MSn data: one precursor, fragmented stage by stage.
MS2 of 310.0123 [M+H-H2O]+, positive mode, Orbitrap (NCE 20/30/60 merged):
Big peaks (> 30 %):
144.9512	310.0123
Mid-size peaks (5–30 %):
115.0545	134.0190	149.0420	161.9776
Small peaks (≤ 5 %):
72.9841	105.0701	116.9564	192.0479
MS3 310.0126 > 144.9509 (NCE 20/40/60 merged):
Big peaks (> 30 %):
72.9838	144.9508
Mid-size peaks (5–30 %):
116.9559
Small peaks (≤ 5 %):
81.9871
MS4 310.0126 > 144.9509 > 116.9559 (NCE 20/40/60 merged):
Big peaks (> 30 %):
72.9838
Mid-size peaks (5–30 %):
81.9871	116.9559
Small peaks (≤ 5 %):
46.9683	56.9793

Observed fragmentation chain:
C14H13ClNOS2+ -(C9H11NS)-> C5H2ClOS+ -(CO)-> C4H2ClS+
Formula	C14H14ClNO2S2
Smiles	O=C(NCC1(O)CCCc2sccc21)c1ccc(Cl)s1
